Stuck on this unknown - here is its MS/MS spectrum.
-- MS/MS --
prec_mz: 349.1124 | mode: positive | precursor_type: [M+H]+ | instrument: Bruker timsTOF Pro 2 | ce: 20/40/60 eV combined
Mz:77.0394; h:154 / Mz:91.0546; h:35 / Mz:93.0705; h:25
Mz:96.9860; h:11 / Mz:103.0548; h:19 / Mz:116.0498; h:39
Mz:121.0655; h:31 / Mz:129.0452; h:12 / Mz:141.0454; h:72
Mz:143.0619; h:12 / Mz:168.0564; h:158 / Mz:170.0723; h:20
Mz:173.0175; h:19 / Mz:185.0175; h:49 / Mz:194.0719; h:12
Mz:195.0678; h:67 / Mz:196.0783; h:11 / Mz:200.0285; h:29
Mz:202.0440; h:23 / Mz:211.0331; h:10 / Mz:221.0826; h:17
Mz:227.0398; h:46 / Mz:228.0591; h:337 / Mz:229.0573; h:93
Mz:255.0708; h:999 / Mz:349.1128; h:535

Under [M+H]+, neutral M equals 349.1124 - 1.0073 = 348.1051 Da.
Formula: C19H16N4OS, +1.8 ppm, RDBE 14 (one of 98 candidates at 10 ppm).
Reading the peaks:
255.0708 C13H11N4S+, loss of C6H6O
227.0398 C11H7N4S+, loss of C8H10O
195.0678 C11H7N4+, loss of C8H10OS
121.0655 C8H9O+, loss of C11H8N4S
91.0546 C7H7+, loss of C12H10N4OS
77.0394 C6H5+, loss of C13H12N4OS; phenyl
Annotated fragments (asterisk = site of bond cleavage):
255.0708 *CCSc1ncnc2c1cnn2-c1ccccc1
227.0398 *Sc1ncnc2c1cnn2-c1ccccc1
195.0678 *c1ncnc2c1cnn2-c1ccccc1
121.0655 *CCOc1ccccc1
Formula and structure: C19H16N4OS; c1ccc(OCCSc2ncnc3c2cnn3-c2ccccc2)cc1
